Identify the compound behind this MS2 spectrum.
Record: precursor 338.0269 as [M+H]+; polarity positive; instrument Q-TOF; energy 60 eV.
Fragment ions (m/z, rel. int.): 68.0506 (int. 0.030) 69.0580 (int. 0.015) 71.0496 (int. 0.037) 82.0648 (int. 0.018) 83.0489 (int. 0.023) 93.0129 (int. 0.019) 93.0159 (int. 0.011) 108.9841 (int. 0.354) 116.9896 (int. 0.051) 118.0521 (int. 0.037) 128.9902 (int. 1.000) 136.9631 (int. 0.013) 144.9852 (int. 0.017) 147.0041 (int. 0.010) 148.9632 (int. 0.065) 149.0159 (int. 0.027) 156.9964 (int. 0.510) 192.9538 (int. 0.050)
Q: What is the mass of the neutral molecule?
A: 337.0187
Q: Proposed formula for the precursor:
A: C12H14ClFNO5S+
Q: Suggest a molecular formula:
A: C12H13ClFNO5S
Q: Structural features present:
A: carboxylic acid; sulfonamide; benzene ring; aryl fluoride; aryl chloride
Q: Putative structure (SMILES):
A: O=C(O)C(NS(=O)(=O)c1cccc(Cl)c1F)C1CCOC1
